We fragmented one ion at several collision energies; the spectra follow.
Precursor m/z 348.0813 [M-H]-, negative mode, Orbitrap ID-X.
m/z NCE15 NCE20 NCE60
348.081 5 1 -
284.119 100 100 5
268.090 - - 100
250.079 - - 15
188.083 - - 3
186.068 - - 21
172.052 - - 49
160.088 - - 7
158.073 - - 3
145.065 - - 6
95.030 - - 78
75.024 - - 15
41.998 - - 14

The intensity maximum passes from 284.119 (C16H15FN3O-) at low energy to 268.090 (C15H11FN3O-) at high energy.
1. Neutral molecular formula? C16H16FN3O3S
2. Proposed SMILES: N1(C)c2cc(C)c(NC(=O)c3cccc(F)c3)cc2N(C)S1(=O)=O
